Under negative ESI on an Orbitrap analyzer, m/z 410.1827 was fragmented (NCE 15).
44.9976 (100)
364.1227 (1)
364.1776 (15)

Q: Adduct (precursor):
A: [M+HCOO]-
Q: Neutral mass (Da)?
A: 365.1852
Q: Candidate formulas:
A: C17H27ClF3N3 (-0.2 ppm), C20H23N5O2 (-1.9 ppm), C13H28N5O5P (+4.6 ppm); 22 CHNOPSFCl formulas within 5 ppm
Q: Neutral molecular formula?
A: C20H23N5O2
Q: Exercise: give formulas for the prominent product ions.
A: 364.1776 C20H22N5O2-
Q: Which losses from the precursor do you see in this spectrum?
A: CH2O2 (formic acid from the adduct) to 364.1776
Q: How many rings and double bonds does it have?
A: 12
Q: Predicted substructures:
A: amide; benzene ring
Q: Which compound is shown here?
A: N-cyclopropyl-4-[4-(pyridazin-3-yl)-1,4-diazepane-1-carbonyl]benzamide
Q: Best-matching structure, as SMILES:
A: n1cccc(N2CCCN(C(=O)c3ccc(C(=O)NC4CC4)cc3)CC2)n1
